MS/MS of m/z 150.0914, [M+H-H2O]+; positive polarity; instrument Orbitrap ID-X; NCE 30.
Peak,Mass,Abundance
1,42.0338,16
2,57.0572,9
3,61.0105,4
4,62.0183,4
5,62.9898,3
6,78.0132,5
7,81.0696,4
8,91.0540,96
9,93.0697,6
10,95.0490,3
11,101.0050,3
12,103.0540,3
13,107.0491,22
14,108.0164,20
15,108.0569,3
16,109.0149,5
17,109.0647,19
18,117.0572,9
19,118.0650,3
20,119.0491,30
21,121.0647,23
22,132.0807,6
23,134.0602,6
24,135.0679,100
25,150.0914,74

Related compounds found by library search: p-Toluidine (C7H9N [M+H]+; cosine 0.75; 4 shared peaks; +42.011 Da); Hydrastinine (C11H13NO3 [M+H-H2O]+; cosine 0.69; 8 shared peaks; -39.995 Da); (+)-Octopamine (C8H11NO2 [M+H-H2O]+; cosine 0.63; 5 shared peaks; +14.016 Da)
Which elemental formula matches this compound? C9H13NO2
Annotate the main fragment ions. 135.0679 C8H9NO+; 119.0491 C8H7O+; 91.0540 C7H7+
Is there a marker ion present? 91.0540 = benzyl/tropylium
What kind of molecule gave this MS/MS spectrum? Phenols / 1-hydroxy-2-unsubstituted benzenoids
Identity: (-)-Synephrine
Putative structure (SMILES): c1cc(C(O)CNC)ccc1O
Which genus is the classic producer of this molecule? Citrus
